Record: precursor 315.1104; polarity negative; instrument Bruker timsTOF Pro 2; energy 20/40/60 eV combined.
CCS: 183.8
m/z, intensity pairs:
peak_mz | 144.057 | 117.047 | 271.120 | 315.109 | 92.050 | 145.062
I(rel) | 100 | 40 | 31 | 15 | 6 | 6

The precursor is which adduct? [M-H]-. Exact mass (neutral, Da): 316.1172. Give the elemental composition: C15H16N4O4. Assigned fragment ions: 271.120 C14H15N4O2-; 144.057 C8H6N3-. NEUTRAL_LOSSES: CO2 (carbon dioxide) to 271.120. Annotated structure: O=C(O)CC1COCCN1C(=O)c1ncn(-c2ccccc2)n1.
